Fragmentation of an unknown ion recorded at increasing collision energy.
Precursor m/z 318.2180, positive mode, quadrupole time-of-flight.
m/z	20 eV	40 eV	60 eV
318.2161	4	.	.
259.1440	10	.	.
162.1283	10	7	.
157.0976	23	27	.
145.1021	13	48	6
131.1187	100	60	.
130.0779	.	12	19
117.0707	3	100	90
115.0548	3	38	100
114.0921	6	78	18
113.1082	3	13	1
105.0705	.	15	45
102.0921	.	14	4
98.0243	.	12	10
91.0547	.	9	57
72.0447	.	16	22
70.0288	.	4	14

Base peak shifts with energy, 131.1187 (C6H15N2O+) first, then 115.0548 (C9H7+) at the top of the ramp.
Q: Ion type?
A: [M+H]+
Q: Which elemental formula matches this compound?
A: C18H27N3O2
Q: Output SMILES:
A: Cc1ccccc1C1(CNC(=O)NCCC(=O)NC(C)C)CC1
Q: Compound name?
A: 3-[({[1-(2-methylphenyl)cyclopropyl]methyl}carbamoyl)amino]-N-(propan-2-yl)propanamide
